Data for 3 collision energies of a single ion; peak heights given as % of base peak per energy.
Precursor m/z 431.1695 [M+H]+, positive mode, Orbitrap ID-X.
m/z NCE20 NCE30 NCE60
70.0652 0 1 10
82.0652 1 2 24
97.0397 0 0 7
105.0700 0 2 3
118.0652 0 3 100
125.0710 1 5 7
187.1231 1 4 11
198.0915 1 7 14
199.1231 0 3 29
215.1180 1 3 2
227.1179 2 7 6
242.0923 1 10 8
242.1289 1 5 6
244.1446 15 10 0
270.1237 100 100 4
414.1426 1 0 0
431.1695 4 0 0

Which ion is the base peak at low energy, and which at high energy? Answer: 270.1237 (C15H16N3O2+) and 118.0652 (C8H8N+), respectively.
{"fragments": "270.1237 C15H16N3O2+; 244.1446 C14H18N3O+; 242.0923 C13H12N3O2+; 199.1231 C13H15N2+; 198.0915 C13H12NO+; 187.1231 C12H15N2+; 118.0652 C8H8N+; 82.0652 C5H8N+", "formula": "C22H21F3N4O2", "smiles": "Cc1cccc(C2=NC3(CCN(C(=O)Nc4ccccc4C(F)(F)F)CC3)NC2=O)c1"}
